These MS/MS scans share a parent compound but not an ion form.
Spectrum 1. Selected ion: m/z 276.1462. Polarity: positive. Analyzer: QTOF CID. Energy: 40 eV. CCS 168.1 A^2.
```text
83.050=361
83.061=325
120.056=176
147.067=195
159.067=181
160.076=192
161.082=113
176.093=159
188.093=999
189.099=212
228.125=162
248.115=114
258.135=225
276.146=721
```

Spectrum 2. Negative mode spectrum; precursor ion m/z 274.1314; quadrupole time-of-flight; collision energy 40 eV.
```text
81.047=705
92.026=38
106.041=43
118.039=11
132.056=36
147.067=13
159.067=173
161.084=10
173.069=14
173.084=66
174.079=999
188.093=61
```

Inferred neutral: 275.1389 from 276.1462 as [M+H]+, 275.1387 from 274.1314 as [M-H]-
formula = C13H17N5O2
fragments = from the [M-H]- precursor, 188.093 C9H10N5-; 174.079 C8H8N5-; 173.084 C9H9N4-; 159.067 C8H7N4-; 81.047 C4H5N2-
smiles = Cc1nccn1-c1cncc(NCC2(O)CCOC2)n1
name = 3-({[6-(2-methyl-1H-imidazol-1-yl)pyrazin-2-yl]amino}methyl)oxolan-3-ol
